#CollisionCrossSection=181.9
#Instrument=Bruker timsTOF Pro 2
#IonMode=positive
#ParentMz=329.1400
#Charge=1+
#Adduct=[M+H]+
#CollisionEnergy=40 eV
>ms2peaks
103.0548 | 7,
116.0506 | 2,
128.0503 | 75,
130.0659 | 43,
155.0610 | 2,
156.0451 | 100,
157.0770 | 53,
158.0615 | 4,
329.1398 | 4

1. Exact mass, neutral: 328.1324
2. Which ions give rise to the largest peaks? 157.0770 C10H9N2+, 156.0451 C10H6NO+, 128.0503 C9H6N+
3. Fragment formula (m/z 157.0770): C10H9N2+
4. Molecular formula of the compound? C20H16N4O
5. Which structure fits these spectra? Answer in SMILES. c1ccc(CNC(=O)c2cccc3ncccc23)c(-n2ccnc2)c1
